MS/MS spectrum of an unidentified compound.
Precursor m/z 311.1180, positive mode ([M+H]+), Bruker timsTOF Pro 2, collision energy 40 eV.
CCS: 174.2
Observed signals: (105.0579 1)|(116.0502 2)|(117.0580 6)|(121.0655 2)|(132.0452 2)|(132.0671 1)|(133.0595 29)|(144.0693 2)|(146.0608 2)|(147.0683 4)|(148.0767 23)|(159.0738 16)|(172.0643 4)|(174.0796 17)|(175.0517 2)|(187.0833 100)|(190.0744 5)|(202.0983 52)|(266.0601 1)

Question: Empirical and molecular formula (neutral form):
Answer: C13H18N4O3S
Question: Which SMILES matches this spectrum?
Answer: c1[nH]c(CNS(=O)(=O)N(C)C)nc1-c1ccc(OC)cc1
Question: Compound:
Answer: ({[4-(4-methoxyphenyl)-1H-imidazol-2-yl]methyl}sulfamoyl)dimethylamine
